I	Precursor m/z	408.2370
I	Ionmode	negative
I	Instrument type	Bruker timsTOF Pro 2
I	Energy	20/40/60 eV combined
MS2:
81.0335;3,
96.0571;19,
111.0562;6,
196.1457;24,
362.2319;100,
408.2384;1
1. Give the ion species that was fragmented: [M+HCOO]-
2. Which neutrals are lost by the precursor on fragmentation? CH2O2 (formic acid from the adduct) to 362.2319
3. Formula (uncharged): C17H29N7O2
4. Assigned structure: CCc1nncn1CCNC(=O)N1CCN(C(=O)N2CCCCC2)CC1
5. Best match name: N-[2-(3-ethyl-4H-1,2,4-triazol-4-yl)ethyl]-4-(piperidine-1-carbonyl)piperazine-1-carboxamide
